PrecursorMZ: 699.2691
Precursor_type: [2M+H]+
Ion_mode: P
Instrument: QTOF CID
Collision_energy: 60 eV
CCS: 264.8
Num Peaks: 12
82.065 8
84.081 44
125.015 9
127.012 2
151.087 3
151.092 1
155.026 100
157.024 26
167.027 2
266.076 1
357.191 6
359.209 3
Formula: C16H20ClN5O2
Fragments: 155.026 C8H8ClO+, 125.015 C7H6Cl+, 84.081 C5H10N+, 82.065 C5H8N+
Smiles: COc1cc(Cl)ccc1CNC(=O)c1cn(C2CCNCC2)nn1
